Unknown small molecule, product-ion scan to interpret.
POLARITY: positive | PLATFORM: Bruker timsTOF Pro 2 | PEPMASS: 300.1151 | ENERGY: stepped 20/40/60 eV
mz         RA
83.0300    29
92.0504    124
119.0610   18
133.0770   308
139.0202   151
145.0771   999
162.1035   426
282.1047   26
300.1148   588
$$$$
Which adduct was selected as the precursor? [M+H]+. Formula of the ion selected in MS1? C16H15FN3O2+. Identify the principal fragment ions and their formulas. 139.0202 C7H4FO2+. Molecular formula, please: C16H14FN3O2. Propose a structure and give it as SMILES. O=C(NCCc1nc2ccccc2[nH]1)c1c(O)cccc1F. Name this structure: N-[2-(1H-1,3-benzodiazol-2-yl)ethyl]-2-fluoro-6-hydroxybenzamide.
